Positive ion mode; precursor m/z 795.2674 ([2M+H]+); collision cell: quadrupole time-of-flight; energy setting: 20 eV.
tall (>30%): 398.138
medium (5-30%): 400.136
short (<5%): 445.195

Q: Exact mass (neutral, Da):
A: 397.1306
Q: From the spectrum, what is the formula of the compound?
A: C20H20ClN5O2
Q: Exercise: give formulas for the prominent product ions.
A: 398.138 C20H21ClN5O2+
